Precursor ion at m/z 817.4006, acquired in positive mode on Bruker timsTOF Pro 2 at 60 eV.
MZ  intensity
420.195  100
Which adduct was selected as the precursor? [2M+Na]+. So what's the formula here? C24H28FNO3.
